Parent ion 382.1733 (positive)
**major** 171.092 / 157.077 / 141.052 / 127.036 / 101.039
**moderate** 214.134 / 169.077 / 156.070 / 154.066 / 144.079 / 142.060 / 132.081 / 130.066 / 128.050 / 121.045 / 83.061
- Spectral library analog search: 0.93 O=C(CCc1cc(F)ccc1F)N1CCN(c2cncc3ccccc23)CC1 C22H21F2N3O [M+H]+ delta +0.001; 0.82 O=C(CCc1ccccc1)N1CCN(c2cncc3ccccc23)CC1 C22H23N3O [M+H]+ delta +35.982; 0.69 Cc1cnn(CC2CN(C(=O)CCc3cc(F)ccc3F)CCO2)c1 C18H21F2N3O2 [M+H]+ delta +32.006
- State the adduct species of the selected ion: [M+H]+
- Suggest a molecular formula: C22H21F2N3O
- Best-matching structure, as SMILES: O=C(CCc1cccc(F)c1F)N1CCN(c2cncc3ccccc23)CC1
- Instrument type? Bruker timsTOF Pro 2
- Collision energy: 60 eV
- Collision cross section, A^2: 180.4
